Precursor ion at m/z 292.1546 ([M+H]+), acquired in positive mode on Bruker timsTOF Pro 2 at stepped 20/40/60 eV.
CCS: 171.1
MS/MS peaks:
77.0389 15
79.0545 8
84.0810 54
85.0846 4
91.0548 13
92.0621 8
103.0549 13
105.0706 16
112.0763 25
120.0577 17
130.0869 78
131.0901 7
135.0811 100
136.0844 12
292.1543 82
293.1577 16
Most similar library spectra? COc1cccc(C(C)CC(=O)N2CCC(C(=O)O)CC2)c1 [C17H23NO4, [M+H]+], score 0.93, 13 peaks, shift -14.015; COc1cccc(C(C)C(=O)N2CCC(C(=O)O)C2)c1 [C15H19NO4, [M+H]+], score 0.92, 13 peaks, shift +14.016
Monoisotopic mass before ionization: 291.1471
Formulas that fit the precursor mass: C16H21NO4 (+0.9 ppm), C9H21N7O2S (-1.4 ppm), C17H17N5 (-3.7 ppm), C11H22ClN5O2 (+3.8 ppm), C17H22FNS (+5.6 ppm); 17 CHNOPSFCl formulas within 10 ppm
From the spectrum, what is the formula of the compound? C16H21NO4
What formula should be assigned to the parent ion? C16H22NO4+
Main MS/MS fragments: 135.0811 C9H11O+, 130.0869 C6H12NO2+, 84.0810 C5H10N+
Informative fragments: 91.0548 = benzyl/tropylium; 77.0389 = phenyl
Structure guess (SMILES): COc1cc(CC(=O)N2CCC(C)(C(=O)O)C2)ccc1C
